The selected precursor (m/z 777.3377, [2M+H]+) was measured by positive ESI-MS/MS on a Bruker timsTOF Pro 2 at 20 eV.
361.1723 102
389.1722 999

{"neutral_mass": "388.1648", "formula": "C21H20N6O2", "fragments": "389.1722 C21H21N6O2+"}
